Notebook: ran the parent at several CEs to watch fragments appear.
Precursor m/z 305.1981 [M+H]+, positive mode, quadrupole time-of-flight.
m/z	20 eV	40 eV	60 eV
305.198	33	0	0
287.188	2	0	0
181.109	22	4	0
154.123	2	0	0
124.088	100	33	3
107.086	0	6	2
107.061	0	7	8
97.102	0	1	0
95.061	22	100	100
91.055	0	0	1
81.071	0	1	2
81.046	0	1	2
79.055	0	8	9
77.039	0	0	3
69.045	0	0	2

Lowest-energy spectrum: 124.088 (C6H10N3+) on top. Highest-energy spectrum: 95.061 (C5H7N2+) on top.
{"fragments": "181.109 C8H13N4O+; 124.088 C6H10N3+; 95.061 C5H7N2+", "formula": "C16H24N4O2", "smiles": "C(=O)(CNC(=O)CCC1CCCC1)N1CC(c2ncc[nH]2)C1"}
